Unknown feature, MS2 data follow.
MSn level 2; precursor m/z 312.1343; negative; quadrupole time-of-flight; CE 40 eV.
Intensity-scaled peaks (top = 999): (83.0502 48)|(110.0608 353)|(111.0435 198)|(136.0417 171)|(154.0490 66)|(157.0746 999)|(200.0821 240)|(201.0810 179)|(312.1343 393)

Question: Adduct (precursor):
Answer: [M-H]-
Question: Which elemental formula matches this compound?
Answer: C17H19N3O3
Question: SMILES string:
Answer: Cn1nc(-c2ccccc2)cc1C(=O)NC1CCCC1C(=O)O
